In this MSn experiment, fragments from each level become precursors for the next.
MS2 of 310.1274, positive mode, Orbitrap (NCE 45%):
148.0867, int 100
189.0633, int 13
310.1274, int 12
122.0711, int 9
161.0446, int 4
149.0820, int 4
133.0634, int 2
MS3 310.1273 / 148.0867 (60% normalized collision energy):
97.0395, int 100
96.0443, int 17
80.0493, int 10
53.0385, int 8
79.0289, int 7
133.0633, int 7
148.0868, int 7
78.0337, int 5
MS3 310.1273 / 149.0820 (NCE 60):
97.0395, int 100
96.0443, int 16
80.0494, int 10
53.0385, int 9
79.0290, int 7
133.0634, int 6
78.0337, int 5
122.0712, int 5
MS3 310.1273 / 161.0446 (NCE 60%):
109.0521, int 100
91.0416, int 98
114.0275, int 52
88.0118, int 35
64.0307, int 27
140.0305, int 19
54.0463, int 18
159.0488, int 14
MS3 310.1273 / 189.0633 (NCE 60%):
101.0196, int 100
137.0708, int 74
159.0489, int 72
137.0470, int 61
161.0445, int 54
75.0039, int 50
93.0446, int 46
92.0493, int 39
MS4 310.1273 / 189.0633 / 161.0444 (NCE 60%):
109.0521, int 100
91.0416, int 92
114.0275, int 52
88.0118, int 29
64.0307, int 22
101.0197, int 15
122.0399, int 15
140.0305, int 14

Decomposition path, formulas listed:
C14H15F3N5+, minus C6H5F3N2 gives C8H10N3+
C14H15F3N5+, minus C7H6F3N gives C7H9N4+
C14H15F3N5+, minus C6H7N3 gives C8H8F3N2+, minus CH2N gives C7H6F3N+
{"adduct": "[M+H]+", "formula": "C14H14F3N5", "smiles": "FC(F)(F)c1cc(N2CCN(c3ncccn3)CC2)ccn1"}
